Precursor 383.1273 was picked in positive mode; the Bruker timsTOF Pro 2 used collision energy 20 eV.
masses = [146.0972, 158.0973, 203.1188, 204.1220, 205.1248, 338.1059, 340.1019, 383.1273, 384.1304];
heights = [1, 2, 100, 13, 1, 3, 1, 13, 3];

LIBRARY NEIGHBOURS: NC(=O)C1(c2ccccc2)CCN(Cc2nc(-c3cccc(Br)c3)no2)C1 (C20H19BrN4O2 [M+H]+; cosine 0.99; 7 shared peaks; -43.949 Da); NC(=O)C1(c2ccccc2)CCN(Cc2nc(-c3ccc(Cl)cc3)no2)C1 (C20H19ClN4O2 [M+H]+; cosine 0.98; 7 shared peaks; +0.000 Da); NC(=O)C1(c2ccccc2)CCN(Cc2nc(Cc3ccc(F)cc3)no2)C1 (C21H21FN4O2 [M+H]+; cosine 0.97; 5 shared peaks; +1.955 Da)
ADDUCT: [M+H]+
CANDIDATE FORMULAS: C20H19ClN4O2 (+1.0 ppm), C10H22N8O4S2 (-1.4 ppm), C12H17F3N6O5 (-3.2 ppm), C18H24ClN2O3P (-3.4 ppm), C10H26Cl2FN6O2P (-4.1 ppm); 148 CHNOPSFCl formulas within 10 ppm
FORMULA: C20H19ClN4O2
FRAGMENTS: 338.1059 C19H17ClN3O+
RDBE: 13
SMILES: NC(=O)C1(c2ccccc2)CCN(Cc2nc(-c3cccc(Cl)c3)no2)C1
